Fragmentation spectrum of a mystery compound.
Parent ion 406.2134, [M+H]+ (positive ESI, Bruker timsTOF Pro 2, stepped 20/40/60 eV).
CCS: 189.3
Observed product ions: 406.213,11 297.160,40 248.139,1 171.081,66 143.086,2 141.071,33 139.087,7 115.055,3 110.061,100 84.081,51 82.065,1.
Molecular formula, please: C24H27N3O3. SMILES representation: COc1ccc2ccccc2c1CNC(=O)N1CCC(Oc2ccncc2C)CC1. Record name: N-[(2-methoxynaphthalen-1-yl)methyl]-4-[(3-methylpyridin-4-yl)oxy]piperidine-1-carboxamide.
